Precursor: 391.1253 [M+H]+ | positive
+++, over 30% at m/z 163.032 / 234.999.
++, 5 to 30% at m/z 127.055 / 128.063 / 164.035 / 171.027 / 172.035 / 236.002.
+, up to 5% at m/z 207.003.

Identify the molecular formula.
C20H23ClN2O2S
Main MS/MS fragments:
234.999 C12H8ClOS+; 172.035 C11H8S+; 171.027 C11H7S+
Equivalents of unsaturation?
10
Deduced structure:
CC(=O)N(C)C1CCN(C(=O)c2cc(C)c(-c3cccc(Cl)c3)s2)CC1
Structure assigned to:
N-{1-[5-(3-chlorophenyl)-4-methylthiophene-2-carbonyl]piperidin-4-yl}-N-methylacetamide
Instrument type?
Bruker timsTOF Pro 2
Energy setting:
60 eV
CCS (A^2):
199.6
